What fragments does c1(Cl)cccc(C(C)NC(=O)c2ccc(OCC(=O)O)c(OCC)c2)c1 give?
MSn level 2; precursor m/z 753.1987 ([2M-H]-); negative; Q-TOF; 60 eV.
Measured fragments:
289.051: 0.32
290.058: 0.22
318.090: 1.00
CCS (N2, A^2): 261.4
